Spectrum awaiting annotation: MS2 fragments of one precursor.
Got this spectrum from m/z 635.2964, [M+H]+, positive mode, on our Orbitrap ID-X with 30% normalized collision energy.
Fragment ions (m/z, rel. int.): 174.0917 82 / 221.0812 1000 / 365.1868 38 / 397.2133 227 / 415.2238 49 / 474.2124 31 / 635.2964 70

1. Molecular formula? C35H42N2O9
2. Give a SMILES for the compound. COC(=O)C1C2CC3c4[nH]c5cc(OC)ccc5c4CCN3CC2CC(OC(=O)C=Cc2cc(OC)c(OC)c(OC)c2)C1OC
3. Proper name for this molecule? rescinnamine
4. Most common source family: Apocynaceae
